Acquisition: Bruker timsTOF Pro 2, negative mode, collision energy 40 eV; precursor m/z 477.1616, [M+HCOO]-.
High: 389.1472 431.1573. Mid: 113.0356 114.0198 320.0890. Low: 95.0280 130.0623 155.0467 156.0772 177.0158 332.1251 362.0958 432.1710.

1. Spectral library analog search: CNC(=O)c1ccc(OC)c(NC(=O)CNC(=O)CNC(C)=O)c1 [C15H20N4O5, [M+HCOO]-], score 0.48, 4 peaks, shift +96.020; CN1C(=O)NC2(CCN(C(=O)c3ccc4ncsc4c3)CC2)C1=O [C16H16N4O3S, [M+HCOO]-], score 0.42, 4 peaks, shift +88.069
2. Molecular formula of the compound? C21H25FN4O3S
3. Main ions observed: 431.1573 C21H24FN4O3S-; 389.1472 C19H22FN4O2S-; 113.0356 C4H5N2O2-
4. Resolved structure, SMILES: CC(=O)NCC(=O)NCC(=O)N1CCN(Cc2ccc(-c3ccccc3F)s2)CC1
